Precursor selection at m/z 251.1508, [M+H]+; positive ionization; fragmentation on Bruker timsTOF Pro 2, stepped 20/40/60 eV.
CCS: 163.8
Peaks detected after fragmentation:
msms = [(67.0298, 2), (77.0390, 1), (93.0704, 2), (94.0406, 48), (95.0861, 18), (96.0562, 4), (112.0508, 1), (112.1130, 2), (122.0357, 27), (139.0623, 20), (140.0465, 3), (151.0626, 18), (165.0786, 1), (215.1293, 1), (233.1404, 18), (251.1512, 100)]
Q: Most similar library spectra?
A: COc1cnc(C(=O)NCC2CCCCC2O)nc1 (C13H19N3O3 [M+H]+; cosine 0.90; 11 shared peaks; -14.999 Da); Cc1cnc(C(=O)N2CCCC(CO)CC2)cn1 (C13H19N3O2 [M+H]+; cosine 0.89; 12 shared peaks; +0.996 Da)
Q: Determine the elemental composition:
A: C12H18N4O2
Q: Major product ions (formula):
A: 233.1404 C12H17N4O+; 151.0626 C6H7N4O+; 139.0623 C5H7N4O+; 122.0357 C5H4N3O+; 96.0562 C4H6N3+; 95.0861 C7H11+; 94.0406 C4H4N3+
Q: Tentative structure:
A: Nc1nccnc1C(=O)NCC1CCCCC1O
